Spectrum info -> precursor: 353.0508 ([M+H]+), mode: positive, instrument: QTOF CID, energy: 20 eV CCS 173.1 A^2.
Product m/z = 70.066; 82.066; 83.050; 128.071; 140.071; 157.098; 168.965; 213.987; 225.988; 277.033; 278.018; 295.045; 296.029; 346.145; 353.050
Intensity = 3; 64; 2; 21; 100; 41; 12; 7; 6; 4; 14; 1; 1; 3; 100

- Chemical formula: C15H17BrN2O3
- What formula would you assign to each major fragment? 278.018 C13H13BrNO+, 225.988 C9H9BrNO+, 213.987 C8H9BrNO+, 168.965 C7H6Br+, 157.098 C7H13N2O2+, 140.071 C7H10NO2+, 128.071 C6H10NO2+, 82.066 C5H8N+
- Degree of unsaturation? 8
- Write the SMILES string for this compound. O=C1COC2(CCN(C(=O)Cc3ccccc3Br)CC2)N1
- Molecule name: 8-[2-(2-bromophenyl)acetyl]-1-oxa-4,8-diazaspiro[4.5]decan-3-one
